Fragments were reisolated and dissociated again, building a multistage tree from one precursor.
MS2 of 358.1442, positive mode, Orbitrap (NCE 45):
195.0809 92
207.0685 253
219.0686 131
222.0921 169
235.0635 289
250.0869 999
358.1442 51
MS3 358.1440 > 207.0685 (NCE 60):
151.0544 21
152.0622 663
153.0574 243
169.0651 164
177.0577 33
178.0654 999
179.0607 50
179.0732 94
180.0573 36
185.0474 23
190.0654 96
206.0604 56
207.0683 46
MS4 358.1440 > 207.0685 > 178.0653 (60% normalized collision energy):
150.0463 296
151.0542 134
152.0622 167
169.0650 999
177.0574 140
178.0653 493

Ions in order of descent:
C23H20NO3+ -(C9H11O2)-> C14H9NO+ -(CHO)-> C13H8N+
Q: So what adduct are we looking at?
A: [M+H]+
Q: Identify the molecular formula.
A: C23H19NO3
Q: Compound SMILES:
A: COc1ccc(C(=C2C(=O)Nc3ccccc32)c2ccc(OC)cc2)cc1
